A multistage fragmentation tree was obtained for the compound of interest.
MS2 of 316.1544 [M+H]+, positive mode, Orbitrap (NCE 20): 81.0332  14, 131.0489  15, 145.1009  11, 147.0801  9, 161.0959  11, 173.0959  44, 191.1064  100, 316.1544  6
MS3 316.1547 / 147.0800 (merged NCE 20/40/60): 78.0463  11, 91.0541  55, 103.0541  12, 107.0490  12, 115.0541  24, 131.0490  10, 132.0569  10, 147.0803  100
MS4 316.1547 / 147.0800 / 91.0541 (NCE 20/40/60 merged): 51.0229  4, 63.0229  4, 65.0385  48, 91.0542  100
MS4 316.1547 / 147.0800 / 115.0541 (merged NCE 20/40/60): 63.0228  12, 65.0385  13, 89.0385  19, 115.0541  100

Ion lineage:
C18H22NO4+, minus C8H11NO3 gives C10H11O+, minus C3H4O gives C7H7+
C18H22NO4+, minus C8H11NO3 gives C10H11O+, minus CH4O gives C9H7+
What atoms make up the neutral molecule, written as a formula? C18H21NO4
Molecular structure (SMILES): COc1ccccc1C1(C(=O)NCc2ccco2)CCOCC1
